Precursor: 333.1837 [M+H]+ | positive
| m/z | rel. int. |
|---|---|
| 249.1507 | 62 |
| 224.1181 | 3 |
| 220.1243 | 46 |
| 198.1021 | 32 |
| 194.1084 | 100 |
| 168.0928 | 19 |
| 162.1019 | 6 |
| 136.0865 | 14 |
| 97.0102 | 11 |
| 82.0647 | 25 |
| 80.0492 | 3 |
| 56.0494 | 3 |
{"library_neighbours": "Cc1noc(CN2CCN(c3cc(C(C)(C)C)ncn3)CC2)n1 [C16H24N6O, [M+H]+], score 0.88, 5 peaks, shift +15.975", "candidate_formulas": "C16H21FN6O (+1.0 ppm), C23H24O2 (-3.6 ppm), C14H26FN4O2P (-4.0 ppm), C19H20N6 (+4.5 ppm), C11H21F5N6 (+4.9 ppm); 17 CHNOPSFCl formulas within 5 ppm", "formula": "C16H21FN6O", "precursor_ion": "C16H22FN6O+", "smiles": "Fc1c(C)nc(C2CC2)nc1N1CCN(Cc2nnc(C)o2)CC1", "instrument": "Orbitrap ID-X", "collision_energy": "45% (normalized)"}
